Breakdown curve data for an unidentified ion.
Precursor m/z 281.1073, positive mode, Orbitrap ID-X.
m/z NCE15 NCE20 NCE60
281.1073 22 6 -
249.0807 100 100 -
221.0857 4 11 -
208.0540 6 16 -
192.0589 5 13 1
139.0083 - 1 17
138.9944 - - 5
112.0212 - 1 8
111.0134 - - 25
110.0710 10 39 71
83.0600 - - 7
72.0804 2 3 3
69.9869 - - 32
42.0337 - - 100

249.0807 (C11H13N4OS+) is most intense at low collision energy but is overtaken by 42.0337 (C2H4N+) at high collision energy.
1. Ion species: [M+H]+
2. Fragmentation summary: 249.0807 C11H13N4OS+, 221.0857 C10H13N4S+, 111.0134 C5H5NS+, 110.0710 C5H8N3+, 42.0337 C2H4N+
3. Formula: C12H16N4O2S
4. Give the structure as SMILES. O(C)Cc1nc(C)c(C(=O)N(C)c2cnn(C)c2)s1
